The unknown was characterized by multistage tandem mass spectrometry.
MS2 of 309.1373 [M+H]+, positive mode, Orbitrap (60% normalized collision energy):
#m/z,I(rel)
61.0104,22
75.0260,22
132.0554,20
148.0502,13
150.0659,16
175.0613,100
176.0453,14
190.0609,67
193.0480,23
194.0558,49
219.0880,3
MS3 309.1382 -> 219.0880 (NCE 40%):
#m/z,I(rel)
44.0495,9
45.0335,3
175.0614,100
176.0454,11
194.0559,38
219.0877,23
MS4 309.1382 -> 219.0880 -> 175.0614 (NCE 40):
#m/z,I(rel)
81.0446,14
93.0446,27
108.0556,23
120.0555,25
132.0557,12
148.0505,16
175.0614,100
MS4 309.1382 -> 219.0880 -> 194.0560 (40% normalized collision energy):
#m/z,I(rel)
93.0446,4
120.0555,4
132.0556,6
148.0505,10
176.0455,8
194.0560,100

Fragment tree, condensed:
C14H21N4O2S+ -(C4H10S)-> C10H11N4O2+ -(C2H4O)-> C8H7N4O+
{"formula": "C14H20N4O2S", "smiles": "COc1c(C(=O)NCCSC(C)C)cnc2c1cnn2C"}
